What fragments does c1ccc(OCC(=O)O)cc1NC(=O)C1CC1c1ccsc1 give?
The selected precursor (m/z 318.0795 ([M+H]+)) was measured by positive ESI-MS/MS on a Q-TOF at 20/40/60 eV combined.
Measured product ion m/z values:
**over 30%** 122.062 133.010 151.021
**5 to 30%** 77.039 79.054 80.051 90.035 91.053 92.050 107.050 123.024 123.028 147.063 151.026 163.018 168.064
